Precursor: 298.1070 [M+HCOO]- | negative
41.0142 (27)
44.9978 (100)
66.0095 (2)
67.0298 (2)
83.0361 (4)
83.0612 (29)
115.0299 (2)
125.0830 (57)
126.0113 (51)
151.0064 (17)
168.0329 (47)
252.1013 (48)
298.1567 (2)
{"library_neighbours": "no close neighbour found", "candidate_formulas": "C11H15F4NO (-0.7 ppm), C9H20FN3S2 (+2.1 ppm), C11H16ClN5 (-2.5 ppm), C6H13F2N7O2 (-4.3 ppm); 10 CHNOPSFCl formulas within 5 ppm", "formula": "C11H16ClN5", "fragments": "252.1013 C11H15ClN5-, 126.0113 C6H5ClN-, 125.0830 C5H9N4-", "neutral_losses": "CH2O2 (formic acid from the adduct) to 252.1013", "smiles": "CC(C)N=C(N)N=C(N)Nc1ccc(Cl)cc1", "name": "chlorguanide", "instrument": "Orbitrap ID-X, MSn scans merged into one pseudo-MS2", "collision_energy": "merged NCE 15/20/40/60"}
